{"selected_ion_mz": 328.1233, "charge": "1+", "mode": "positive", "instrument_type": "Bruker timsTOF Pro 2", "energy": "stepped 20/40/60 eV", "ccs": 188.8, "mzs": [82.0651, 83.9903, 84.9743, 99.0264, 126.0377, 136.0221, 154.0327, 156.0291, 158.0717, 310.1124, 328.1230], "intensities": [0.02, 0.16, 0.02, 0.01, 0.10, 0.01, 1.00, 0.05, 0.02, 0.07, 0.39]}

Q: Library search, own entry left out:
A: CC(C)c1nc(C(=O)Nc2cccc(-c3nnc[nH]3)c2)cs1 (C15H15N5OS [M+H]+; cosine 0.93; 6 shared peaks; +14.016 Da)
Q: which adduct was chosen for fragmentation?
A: [M+H]+
Q: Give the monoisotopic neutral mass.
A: 327.1154
Q: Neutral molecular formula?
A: C16H17N5OS
Q: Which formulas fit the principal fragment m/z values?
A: 154.0327 C7H8NOS+; 126.0377 C6H8NS+; 83.9903 C3H2NS+
Q: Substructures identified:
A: amide; benzene ring; thiazole
Q: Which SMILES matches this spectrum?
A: CC(C)c1nc(C(=O)Nc2cccc(-c3ncn(C)n3)c2)cs1
